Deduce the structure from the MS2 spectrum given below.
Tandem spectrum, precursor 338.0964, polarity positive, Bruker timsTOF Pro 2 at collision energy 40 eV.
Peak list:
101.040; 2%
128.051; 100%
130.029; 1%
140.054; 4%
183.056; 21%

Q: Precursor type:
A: [M+H]+
Q: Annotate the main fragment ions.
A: 183.056 C11H7N2O+, 140.054 C7H10NS+, 128.051 C9H6N+
Q: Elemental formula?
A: C18H15N3O2S
Q: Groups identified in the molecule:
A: nitrile, benzene ring, thiazole
Q: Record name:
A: 4-{2-[(2-oxo-2,3,4,5,6,7-hexahydro-1,3-benzothiazol-3-yl)methyl]-1,3-oxazol-5-yl}benzonitrile
Q: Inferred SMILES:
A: c1(C#N)ccc(-c2cnc(Cn3c4c(sc3=O)CCCC4)o2)cc1
